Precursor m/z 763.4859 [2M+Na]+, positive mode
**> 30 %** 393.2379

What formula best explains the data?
C20H30N6O
Ion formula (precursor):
C40H60N12NaO2+
Instrument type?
Bruker timsTOF Pro 2
Collision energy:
20/40/60 eV combined
CCS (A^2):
287.6
